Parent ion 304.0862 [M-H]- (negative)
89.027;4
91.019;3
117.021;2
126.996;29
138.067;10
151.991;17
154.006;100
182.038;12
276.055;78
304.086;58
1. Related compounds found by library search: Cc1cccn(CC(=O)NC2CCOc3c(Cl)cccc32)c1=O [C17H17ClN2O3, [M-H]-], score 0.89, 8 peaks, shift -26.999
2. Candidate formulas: C15H16ClN3O2 (+1.2 ppm), C13H15N5O2S (-3.8 ppm), C11H9F2N9 (-4.7 ppm), C8H18F2N3O5P (-5.7 ppm), C12H20ClN3O2S (-9.8 ppm); 50 CHNOPSFCl formulas within 10 ppm
3. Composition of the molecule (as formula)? C15H16ClN3O2
4. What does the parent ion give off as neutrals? C2H4 (ethylene) to 276.055
5. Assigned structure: Cc1cnn(CC(=O)NC2CCOc3c(Cl)cccc32)c1
6. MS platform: Bruker timsTOF Pro 2
7. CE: stepped 20/40/60 eV
8. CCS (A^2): 173.8
